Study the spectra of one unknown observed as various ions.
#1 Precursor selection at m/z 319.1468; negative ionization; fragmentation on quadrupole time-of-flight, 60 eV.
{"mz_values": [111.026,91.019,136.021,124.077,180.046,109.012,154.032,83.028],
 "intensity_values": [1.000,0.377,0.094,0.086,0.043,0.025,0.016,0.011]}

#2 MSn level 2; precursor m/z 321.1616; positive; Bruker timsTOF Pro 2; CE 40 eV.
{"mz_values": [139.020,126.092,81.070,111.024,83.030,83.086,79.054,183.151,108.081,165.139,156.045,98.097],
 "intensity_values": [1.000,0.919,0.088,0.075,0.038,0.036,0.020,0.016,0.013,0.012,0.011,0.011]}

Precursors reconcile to 320.1541 from 319.1468 as [M-H]-, 320.1543 from 321.1616 as [M+H]+.
Formula	C17H21FN2O3
Fragments	from the [M-H]- precursor, 180.046 C9H7FNO2-, 136.021 C7H3FNO-, 124.077 C7H10NO-, 111.026 C6H4FO-, 91.019 C6H3O-
Smiles	O=C(NC1CCCC(C(=O)NC2CC2)C1)c1cc(F)ccc1O
